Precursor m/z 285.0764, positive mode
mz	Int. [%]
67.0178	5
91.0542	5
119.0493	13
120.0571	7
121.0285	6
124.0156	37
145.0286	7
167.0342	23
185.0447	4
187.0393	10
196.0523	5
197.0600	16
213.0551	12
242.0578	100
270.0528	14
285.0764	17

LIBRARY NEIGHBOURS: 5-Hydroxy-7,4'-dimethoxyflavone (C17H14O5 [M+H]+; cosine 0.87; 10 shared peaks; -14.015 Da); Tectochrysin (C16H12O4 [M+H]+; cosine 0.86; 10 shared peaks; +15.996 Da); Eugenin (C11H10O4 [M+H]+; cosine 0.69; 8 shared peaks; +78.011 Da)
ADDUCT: [M+H]+
FORMULA: C16H12O5
NEUTRAL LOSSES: CH3 (a methyl radical) to 270.0528
RDBE: 11
SMILES: COc1cc(O)c2c(=O)cc(-c3ccc(O)cc3)oc2c1
NAME: Genkwanin
REPORTED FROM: Salvia rosmarinus, Daphne genkwa, Salvia yosgadensis, among others
INSTRUMENT: Orbitrap ID-X
COLLISION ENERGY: NCE 60
